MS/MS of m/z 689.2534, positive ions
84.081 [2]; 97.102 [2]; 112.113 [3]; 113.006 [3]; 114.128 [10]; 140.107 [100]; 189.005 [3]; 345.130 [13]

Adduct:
[2M+H]+
Formula:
C15H24N2O3S2
Functional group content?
sulfone; urea; thiophene
Annotated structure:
C(NC(=O)N1CCCCCC1C)c1ccc(S(=O)(=O)CC)s1
Exam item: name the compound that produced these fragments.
N-{[5-(ethanesulfonyl)thiophen-2-yl]methyl}-2-methylazepane-1-carboxamide
Which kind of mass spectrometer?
Bruker timsTOF Pro 2
Which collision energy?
60 eV
Collision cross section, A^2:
240.1
